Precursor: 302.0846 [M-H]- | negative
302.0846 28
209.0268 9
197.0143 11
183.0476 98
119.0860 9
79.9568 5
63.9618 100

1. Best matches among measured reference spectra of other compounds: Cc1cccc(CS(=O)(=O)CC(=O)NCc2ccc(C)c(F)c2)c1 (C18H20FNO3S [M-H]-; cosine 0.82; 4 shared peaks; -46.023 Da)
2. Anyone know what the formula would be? C16H17NO3S
3. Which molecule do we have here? 2-[(4-methylbenzyl)sulfonyl]-N-phenylacetamide
4. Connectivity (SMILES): Cc1ccc(CS(=O)(=O)CC(=O)Nc2ccccc2)cc1
5. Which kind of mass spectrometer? Orbitrap ID-X
6. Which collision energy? NCE 20%
